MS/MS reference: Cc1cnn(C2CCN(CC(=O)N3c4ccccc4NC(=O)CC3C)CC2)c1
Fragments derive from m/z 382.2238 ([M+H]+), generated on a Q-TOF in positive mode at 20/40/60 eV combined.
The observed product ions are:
**BIG PEAKS, >30%** 382.2245 [C21H28N5O2+]
**MID-SIZE PEAKS, 5-30%** 96.0817 [C6H10N+]	135.0925 [C8H11N2+]	147.0926 [C9H11N2+]	157.0771 [C10H9N2+]	178.1348 [C10H16N3+]	300.1715 [C17H22N3O2+]
**SMALL PEAKS, <5%** 131.0612 [C8H7N2+]	175.0875 [C10H11N2O+]	189.1033 [C11H13N2O+]	217.0978 [C12H13N2O2+]	246.1246 [C13H16N3O2+]
Collision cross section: 195.3
